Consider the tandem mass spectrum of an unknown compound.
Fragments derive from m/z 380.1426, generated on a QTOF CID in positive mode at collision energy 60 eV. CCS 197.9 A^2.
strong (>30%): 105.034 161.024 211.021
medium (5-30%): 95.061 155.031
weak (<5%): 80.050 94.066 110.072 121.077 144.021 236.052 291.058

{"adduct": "[M+H]+", "neutral_mass": "379.1344", "precursor_ion": "C18H20F2N3O4+", "formula": "C18H19F2N3O4", "smiles": "COCCn1nc(C)c(NC(=O)c2cc3ccc(OC(F)F)cc3o2)c1C"}
